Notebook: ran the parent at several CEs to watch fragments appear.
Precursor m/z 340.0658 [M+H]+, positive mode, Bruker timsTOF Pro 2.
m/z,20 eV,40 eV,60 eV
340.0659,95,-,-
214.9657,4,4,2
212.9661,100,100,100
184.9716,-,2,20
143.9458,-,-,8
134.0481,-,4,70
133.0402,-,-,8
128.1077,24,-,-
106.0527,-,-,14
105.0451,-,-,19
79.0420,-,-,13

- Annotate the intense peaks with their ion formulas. 212.9661 C7H6BrN2O+; 184.9716 C6H6BrN2+; 134.0481 C7H6N2O+; 128.1077 C7H14NO+; 106.0527 C6H6N2+; 105.0451 C6H5N2+; 79.0420 C5H5N+
- Empirical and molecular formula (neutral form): C14H18BrN3O2
- Propose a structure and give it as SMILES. Cc1ncc(Br)cc1NC(=O)N1CCOCC2(CC2)C1
